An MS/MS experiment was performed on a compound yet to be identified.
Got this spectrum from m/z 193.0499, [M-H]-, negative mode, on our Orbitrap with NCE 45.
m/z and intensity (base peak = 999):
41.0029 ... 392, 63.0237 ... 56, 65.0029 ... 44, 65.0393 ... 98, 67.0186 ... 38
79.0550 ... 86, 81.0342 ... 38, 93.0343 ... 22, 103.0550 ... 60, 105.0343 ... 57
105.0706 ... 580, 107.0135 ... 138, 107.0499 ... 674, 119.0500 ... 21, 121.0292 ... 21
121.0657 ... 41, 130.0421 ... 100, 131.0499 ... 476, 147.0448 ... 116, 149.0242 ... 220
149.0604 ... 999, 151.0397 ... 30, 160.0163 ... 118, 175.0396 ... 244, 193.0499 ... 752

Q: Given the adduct [M-H]-, what is the neutral mass? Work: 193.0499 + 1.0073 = 194.0572 Da.
5 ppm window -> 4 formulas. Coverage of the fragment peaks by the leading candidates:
C8H12F2OS -2.7 ppm, 57%
C11H11FS +3.2 ppm, 19%
C10H10O4 -3.8 ppm, 100%
The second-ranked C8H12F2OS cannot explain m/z 149.0604, whereas C10H10O4 assigns it as C9H9O2-.
Taking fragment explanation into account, C10H10O4 ranks highest (-3.8 ppm; RDBE 6).
Proposed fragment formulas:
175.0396 C10H7O3-, loss of water (H2O)
160.0163 C9H4O3-, loss of CH5O
149.0604 C9H9O2-, loss of carbon dioxide (CO2)
149.0242 C8H5O3-, loss of C2H4O
131.0499 C9H7O-, loss of CH2O3
107.0499 C7H7O-, loss of C3H2O3
107.0135 C6H3O2-, loss of C4H6O2
105.0706 C8H9-, loss of C2O4
41.0029 C2HO-, loss of C8H8O3
Parts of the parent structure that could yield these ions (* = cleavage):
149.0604 *c1c(O)cc(O)cc1CC(*)C
149.0242 *Cc1cc(O)cc(O)c1C(*)=O
107.0135 *c1cc(O)cc(O)c1*
Metabolite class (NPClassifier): Shikimates and Phenylpropanoids / Coumarins
Solution: 6-Hydroxymellein (C10H10O4), SMILES CC1Cc2cc(O)cc(O)c2C(=O)O1.
